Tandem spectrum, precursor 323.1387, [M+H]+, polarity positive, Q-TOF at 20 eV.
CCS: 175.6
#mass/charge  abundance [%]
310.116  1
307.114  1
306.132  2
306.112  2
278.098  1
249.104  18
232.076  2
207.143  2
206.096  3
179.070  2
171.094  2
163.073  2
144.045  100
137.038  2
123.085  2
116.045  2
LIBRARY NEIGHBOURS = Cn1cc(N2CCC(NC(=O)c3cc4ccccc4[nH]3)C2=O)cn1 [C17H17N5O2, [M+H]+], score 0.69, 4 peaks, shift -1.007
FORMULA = C19H18N2O3
FRAGMENTS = 249.104 C16H13N2O+; 144.045 C9H6NO+
SMILES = CCOC(=O)C(NC(=O)c1cccc2cc[nH]c12)c1ccccc1
